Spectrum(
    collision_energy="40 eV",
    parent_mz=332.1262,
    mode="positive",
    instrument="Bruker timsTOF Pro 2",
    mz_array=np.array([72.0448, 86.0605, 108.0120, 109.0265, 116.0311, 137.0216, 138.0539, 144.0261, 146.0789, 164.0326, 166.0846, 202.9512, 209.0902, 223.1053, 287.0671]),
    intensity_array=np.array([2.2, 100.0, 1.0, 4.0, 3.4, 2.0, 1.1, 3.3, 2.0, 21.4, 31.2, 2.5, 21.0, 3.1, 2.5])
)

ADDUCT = [M+H]+
NEUTRAL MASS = 331.1177
PRECURSOR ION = C11H21F3N3O3S+
FRAGMENTS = 223.1053 C9H14F3N2O+, 209.0902 C8H12F3N2O+, 164.0326 C6H5F3NO+, 144.0261 C6H4F2NO+, 116.0311 C5H4F2N+, 109.0265 C4H4F3+, 86.0605 C4H8NO+
FORMULA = C11H20F3N3O3S
RDBE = 2
GROUPS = sulfonamide, urea, pyrrolidine, trifluoromethyl
SMILES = CCN(C)C(=O)N1CC(C(F)(F)F)C(S(=O)(=O)N(C)C)C1
NAME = (3S,4S)-3-(dimethylsulfamoyl)-N-ethyl-N-methyl-4-(trifluoromethyl)pyrrolidine-1-carboxamide
